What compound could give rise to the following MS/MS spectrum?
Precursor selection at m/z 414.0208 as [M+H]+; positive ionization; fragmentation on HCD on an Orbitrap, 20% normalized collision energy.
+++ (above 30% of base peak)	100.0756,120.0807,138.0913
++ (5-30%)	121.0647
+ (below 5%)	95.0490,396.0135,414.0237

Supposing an [M+H]+ ion, M works out to 414.0208 - 1.0073 = 413.0135 Da.
Allowing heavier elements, C16H17BrClN3O3 fits at -1.6 ppm (RDBE 9).
Key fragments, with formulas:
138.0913 C8H12NO+, loss of C8H6BrClN2O2
121.0647 C8H9O+, loss of C8H9BrClN3O2
120.0807 C8H10N+, loss of C8H8BrClN2O3
100.0756 C5H10NO+, loss of C11H8BrClN2O2
95.0490 C6H7O+, loss of C10H11BrClN3O2
Rough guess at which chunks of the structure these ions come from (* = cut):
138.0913 *CC(=O)CC1NCCCC1*
100.0756 *C1NCCCC1O
Matched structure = Halofuginone, C16H17BrClN3O3, O=C(CC1NCCCC1O)Cn1cnc2cc(Br)c(Cl)cc2c1=O
State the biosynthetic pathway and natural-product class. Alkaloids > Anthranilic acid alkaloids
